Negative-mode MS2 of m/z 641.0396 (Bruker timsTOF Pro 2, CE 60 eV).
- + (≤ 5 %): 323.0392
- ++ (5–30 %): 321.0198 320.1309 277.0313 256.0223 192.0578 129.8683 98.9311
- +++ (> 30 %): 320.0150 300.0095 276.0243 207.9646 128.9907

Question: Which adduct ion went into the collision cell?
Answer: [2M-H]-
Question: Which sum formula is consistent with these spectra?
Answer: C12H13ClFNO4S
Question: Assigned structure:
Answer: O=C(O)C1CCN(S(=O)(=O)c2c(F)cccc2Cl)CC1
Question: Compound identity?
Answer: 1-(2-chloro-6-fluorobenzenesulfonyl)piperidine-4-carboxylic acid
